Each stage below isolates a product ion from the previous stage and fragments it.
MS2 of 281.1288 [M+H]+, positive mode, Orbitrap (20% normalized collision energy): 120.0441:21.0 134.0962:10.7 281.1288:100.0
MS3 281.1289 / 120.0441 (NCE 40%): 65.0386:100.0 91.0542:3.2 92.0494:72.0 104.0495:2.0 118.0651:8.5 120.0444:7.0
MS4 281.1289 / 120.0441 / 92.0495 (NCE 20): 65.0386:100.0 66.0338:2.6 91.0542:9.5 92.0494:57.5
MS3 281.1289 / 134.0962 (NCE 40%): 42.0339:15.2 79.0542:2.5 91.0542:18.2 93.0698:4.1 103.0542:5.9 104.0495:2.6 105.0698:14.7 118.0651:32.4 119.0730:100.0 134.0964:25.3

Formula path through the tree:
C17H17N2O2+, minus C10H11NO gives C7H6NO+, minus CO gives C6H6N+
C17H17N2O2+, minus C8H5NO2 gives C9H12N+
formula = C17H16N2O2
smiles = CN1C(=O)c2ccccc2NC(=O)C1Cc1ccccc1
name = cyclopeptine
